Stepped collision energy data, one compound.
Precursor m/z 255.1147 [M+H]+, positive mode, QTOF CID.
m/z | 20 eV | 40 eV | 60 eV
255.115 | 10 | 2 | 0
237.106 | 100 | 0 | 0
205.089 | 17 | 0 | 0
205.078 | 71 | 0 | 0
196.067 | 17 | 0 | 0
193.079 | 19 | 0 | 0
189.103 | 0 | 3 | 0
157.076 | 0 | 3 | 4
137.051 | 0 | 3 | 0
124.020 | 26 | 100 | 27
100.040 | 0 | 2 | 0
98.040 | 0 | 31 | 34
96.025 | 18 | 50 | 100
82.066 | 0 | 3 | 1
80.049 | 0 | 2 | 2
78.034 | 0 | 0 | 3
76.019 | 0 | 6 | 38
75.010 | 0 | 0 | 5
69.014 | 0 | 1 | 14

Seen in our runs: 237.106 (C12H14FN2O2+) tops the low-energy scan, 96.025 (C5H3FN+) tops the high-energy scan.
1. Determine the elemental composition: C12H15FN2O3
2. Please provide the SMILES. COC1CC(CO)N(C(=O)c2ccncc2F)C1
3. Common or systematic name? [(2S,4S)-1-(3-fluoropyridine-4-carbonyl)-4-methoxypyrrolidin-2-yl]methanol
